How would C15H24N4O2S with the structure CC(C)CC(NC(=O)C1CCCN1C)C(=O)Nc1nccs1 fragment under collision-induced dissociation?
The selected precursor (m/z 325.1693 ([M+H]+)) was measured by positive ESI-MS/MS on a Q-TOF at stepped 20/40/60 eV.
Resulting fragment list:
strong (>30%): 84.081 197.165
medium (5-30%): 101.017 225.161 325.170
weak (<5%): 82.066
CCS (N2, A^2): 183.3
